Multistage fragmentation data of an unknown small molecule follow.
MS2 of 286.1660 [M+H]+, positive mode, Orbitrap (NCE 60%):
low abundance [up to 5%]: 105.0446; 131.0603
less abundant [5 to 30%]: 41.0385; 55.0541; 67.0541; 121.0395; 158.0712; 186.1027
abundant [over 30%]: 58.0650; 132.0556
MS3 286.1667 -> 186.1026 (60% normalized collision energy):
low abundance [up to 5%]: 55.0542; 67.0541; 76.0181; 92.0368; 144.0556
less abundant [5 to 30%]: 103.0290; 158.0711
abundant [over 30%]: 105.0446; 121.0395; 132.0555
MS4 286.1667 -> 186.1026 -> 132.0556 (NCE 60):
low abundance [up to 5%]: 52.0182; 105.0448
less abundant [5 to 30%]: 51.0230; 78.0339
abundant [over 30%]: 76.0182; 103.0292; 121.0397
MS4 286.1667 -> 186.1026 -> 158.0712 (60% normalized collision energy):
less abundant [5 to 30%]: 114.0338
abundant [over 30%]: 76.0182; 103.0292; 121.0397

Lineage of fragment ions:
C15H20N5O+ -(C4H8N2O)-> C11H12N3+ -(C4H6)-> C7H6N3+
C15H20N5O+ -(C4H8N2O)-> C11H12N3+ -(C2H4)-> C9H8N3+
1. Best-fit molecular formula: C15H19N5O
2. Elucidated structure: N#Cc1ccc(N2CCC(NC(=O)NC3CC3)CC2)nc1
